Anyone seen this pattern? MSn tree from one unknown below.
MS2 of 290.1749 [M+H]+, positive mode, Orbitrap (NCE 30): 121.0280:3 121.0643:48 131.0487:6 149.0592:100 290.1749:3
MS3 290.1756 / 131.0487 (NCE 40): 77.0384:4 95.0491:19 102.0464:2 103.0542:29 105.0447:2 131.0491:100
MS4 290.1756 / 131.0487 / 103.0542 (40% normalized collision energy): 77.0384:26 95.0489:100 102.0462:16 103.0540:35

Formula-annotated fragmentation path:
C17H24NO3+, minus C8H17NO2 gives C9H7O+, minus CO gives C8H7+
Formula: C17H23NO3
Smiles: CCOc1ccccc1C(=O)N1CCOC2CCCCC21
